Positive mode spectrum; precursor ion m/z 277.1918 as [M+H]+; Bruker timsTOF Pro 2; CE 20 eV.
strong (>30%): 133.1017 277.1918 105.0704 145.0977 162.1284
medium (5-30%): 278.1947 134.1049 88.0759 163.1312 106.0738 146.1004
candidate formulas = C13H25FN2O3 (-1.4 ppm), C16H24N2O2 (+2.7 ppm), C13H28N2O2S (-9.5 ppm); 8 CHNOPSFCl formulas within 10 ppm
formula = C16H24N2O2
fragments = 145.0977 C6H13N2O2+, 133.1017 C10H13+, 105.0704 C8H9+
smiles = c1(C)ccccc1CC(C)NCC(=O)N1CCOCC1
name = 2-{[1-(2-methylphenyl)propan-2-yl]amino}-1-(morpholin-4-yl)ethan-1-one
